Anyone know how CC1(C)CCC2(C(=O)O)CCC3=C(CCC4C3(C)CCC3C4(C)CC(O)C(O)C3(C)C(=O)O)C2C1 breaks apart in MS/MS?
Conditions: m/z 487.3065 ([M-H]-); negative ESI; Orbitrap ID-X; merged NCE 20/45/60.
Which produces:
strong (>30%): 487.3048 [C29H43O6-]
medium (5-30%): 411.2889 [C27H39O3-] 423.2886 [C28H39O3-] 395.2574 [C26H35O3-]
weak (<5%): 469.2946 [C29H41O5-] 75.0082 441.2993 [C28H41O4-] 351.2675 [C25H35O-]
